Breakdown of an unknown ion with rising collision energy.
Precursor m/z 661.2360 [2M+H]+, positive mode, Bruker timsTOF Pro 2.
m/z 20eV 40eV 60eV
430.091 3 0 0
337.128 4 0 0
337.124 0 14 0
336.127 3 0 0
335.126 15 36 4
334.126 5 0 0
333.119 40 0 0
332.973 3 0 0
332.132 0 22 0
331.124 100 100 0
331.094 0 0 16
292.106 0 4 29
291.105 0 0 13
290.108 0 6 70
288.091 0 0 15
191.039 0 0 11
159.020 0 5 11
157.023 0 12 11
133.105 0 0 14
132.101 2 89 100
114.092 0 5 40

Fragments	132.101 C6H14NO2+, 114.092 C6H12NO+
Formula	C15H20ClFN2O3
Smiles	CC1CN(C(=O)NC(C)c2c(F)cccc2Cl)CC(CO)O1
Name	N-[1-(2-chloro-6-fluorophenyl)ethyl]-2-(hydroxymethyl)-6-methylmorpholine-4-carboxamide
